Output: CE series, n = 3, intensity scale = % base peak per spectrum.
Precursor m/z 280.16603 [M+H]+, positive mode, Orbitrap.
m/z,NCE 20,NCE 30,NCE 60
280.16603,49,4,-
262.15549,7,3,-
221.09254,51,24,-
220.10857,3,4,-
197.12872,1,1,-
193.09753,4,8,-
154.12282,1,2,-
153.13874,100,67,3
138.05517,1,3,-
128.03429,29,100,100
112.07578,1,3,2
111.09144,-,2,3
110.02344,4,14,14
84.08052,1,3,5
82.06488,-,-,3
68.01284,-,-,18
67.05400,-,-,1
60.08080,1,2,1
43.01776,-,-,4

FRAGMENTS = 221.09254 C11H13N2O3+; 153.13874 C9H17N2+; 110.02344 C5H4NO2+; 68.01284 C3H2NO+
FORMULA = C14H21N3O3
SMILES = CCCNC(=O)C1CCCN(C(=O)c2ncoc2C)C1
